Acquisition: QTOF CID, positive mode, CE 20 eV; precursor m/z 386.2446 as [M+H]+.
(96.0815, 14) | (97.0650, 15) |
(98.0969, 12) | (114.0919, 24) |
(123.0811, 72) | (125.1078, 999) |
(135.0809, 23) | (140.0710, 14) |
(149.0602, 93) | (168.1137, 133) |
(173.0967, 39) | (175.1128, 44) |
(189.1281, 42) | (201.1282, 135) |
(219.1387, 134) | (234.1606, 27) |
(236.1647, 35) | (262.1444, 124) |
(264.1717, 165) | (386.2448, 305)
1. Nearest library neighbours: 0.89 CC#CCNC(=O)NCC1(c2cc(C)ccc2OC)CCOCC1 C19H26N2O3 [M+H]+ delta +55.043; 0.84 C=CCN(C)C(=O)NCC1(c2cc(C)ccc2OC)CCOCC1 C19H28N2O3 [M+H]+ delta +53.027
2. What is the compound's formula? C22H31N3O3
3. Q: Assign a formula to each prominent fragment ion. 264.1717 C14H22N3O2+, 262.1444 C15H20NO3+, 219.1387 C14H19O2+, 201.1282 C14H17O+, 175.1128 C12H15O+, 168.1137 C8H14N3O+, 125.1078 C7H13N2+, 123.0811 C8H11O+
4. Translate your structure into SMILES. Cc1ccc(OC)c(C2(CNC(=O)NC3CCCCC3C#N)CCOCC2)c1
